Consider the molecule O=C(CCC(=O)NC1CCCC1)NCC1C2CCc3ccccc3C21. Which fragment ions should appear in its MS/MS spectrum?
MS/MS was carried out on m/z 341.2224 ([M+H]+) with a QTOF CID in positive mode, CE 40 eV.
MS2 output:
m/e	norm. int. [%]	label
82.029	2	C4H4NO+
91.054	3	C7H7+
100.039	48	C4H6NO2+
115.055	18	C9H7+
128.063	7	C10H8+
129.070	100	C10H9+
141.070	2	C11H9+
142.078	10	C11H10+
157.102	46	C12H13+
168.103	18	C9H14NO2+
CCS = 198.7
